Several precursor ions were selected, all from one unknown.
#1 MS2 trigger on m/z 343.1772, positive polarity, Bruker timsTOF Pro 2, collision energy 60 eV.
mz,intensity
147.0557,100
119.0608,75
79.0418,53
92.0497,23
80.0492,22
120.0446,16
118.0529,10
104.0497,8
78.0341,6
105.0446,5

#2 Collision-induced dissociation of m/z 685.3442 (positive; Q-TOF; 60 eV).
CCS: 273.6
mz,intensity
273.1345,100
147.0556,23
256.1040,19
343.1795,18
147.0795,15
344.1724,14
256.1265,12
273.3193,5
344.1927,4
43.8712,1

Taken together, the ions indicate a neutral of 342.1699 from 343.1772 as [M+H]+; 342.1685 from 685.3442 as [2M+H]+.
FORMULA: C18H22N4O3
FRAGMENTS: from the [M+H]+ precursor, 147.0557 C8H7N2O+, 119.0608 C7H7N2+, 92.0497 C6H6N+, 80.0492 C5H6N+, 79.0418 C5H5N+
SMILES: CC(C)C(=O)N1CCC(NC(=O)c2cc(-c3ccncc3)on2)CC1
